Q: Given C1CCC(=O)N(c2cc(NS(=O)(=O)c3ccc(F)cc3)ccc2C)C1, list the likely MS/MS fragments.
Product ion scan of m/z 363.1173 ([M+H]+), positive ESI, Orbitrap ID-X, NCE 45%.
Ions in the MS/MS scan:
**abundant [above 30% of base peak]** 187.1228 [C12H15N2+], 204.1257 [C12H16N2O+]
**less abundant [5-30%]** 133.0759 [C8H9N2+], 161.0708 [C9H9N2O+], 175.1230 [C11H15N2+], 189.1021 [C11H13N2O+], 203.1178 [C12H15N2O+], 363.1168 [C18H20FN2O3S+]
